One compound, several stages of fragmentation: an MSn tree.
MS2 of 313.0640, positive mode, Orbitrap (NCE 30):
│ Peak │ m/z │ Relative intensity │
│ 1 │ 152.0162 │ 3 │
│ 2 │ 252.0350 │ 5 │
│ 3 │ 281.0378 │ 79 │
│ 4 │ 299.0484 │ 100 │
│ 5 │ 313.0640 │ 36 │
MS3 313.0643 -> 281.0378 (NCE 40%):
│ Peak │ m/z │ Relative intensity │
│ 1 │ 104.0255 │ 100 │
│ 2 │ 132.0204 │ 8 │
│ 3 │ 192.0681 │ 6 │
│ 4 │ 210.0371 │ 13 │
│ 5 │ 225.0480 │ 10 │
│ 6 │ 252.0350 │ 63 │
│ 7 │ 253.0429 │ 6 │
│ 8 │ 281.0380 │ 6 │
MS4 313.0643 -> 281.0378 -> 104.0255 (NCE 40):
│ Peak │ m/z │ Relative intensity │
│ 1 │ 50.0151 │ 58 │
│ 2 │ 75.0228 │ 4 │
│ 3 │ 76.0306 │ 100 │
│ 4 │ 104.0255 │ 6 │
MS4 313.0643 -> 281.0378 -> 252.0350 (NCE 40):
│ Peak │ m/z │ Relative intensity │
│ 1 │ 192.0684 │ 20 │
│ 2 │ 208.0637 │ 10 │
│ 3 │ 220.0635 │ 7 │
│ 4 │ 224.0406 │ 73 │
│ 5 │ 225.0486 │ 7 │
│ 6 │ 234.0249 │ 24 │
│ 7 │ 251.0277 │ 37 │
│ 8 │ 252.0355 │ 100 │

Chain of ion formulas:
C16H13N2O3S+ -(CH4O)-> C15H9N2O2S+ -(C8H5N2OS)-> C7H4O+
C16H13N2O3S+ -(CH4O)-> C15H9N2O2S+ -(CHO)-> C14H8N2OS+
Question: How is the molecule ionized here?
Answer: [M+H]+
Question: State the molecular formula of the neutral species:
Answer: C16H12N2O3S
Question: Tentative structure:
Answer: COC(=O)c1ccc(C(=O)Nc2ccc3scnc3c2)cc1
